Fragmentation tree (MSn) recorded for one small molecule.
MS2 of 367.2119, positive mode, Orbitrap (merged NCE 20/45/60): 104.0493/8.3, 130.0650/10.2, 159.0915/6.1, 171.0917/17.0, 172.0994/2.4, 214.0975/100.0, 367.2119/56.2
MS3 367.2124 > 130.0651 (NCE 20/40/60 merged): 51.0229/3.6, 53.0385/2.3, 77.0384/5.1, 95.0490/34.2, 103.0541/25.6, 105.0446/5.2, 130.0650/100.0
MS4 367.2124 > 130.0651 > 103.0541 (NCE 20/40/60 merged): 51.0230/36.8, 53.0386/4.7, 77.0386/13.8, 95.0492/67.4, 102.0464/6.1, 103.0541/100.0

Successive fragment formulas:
C21H27N4O2+ -(C12H19N3O2)-> C9H8N+ -(CHN)-> C8H7+
1. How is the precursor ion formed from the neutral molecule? [M+H]+
2. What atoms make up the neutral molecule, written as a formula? C21H26N4O2
3. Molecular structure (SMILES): COC1C2CC3CN(C(=O)NCc4cnc(C)n4-c4ccccc4)C1C3C2
